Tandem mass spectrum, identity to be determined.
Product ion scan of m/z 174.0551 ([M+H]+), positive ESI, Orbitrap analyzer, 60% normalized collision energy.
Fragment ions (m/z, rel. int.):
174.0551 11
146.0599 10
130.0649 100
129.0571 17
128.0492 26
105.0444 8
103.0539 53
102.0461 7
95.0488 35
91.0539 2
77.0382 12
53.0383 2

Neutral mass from [M+H]+: 174.0551 - 1.0073 = 173.0478 Da.
The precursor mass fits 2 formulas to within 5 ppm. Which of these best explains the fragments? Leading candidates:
C10H7NO2 +0.8 ppm, 97%
C5H10F3NS -4.5 ppm, 0%
Flag: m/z 130.0649 has no C5H10F3NS-derived formula; C10H7NO2 gives C9H8N+.
Final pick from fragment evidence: C10H7NO2, at +0.8 ppm, RDBE 8.
Main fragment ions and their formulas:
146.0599 C9H8NO+, loss of carbon monoxide (CO)
130.0649 C9H8N+, loss of carbon dioxide (CO2)
129.0571 C9H7N+, loss of CHO2
128.0492 C9H6N+, loss of formic acid (or H2O + CO) (CH2O2)
77.0382 C6H5+, loss of C4H3NO2; phenyl
Fragment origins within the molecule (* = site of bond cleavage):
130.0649 *c1cccc2ncccc12
129.0571 *c1cccc2ncccc12
128.0492 *c1cccc2ncccc12
The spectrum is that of Quinoline-5-carboxylic acid, C10H7NO2, SMILES O=C(O)c1cccc2ncccc12.
